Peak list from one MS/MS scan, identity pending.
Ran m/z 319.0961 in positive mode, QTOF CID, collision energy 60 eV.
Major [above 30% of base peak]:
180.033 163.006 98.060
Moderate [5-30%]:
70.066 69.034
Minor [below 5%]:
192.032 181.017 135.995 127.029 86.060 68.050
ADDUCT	[M+H]+
FORMULA	C15H15ClN4O2
GROUPS	amide; lactam; pyridine; aryl chloride
SMILES	O=C(CCN1CCCC1=O)Nc1ccc2cc(Cl)cnc2n1
